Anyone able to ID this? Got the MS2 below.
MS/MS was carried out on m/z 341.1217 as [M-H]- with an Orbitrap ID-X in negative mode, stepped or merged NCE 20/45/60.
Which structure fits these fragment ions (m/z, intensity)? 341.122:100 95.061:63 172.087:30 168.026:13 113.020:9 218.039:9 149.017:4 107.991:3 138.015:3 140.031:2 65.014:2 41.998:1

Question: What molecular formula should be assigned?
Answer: C18H16F2N4O
Question: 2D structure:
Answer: Cc1cc(C)n(-c2ccc(C(=O)NCc3cc(F)cc(F)c3)cn2)n1
Question: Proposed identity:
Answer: N-[(3,5-DIFLUOROPHENYL)METHYL]-6-(3,5-DIMETHYL-1H-PYRAZOL-1-YL)PYRIDINE-3-CARBOXAMIDE
